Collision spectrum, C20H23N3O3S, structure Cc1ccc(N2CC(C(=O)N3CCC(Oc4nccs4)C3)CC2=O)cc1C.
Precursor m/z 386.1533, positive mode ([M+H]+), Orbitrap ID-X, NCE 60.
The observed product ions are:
70.065|100 (C4H8N+) / 91.054|9 (C7H7+) / 98.060|3 (C5H8NO+) / 102.000|7 (C3H4NOS+) / 124.075|3 (C7H10NO+) /
134.096|35 (C9H12N+) / 152.070|6 (C8H10NO2+) / 188.107|2 (C12H14NO+)
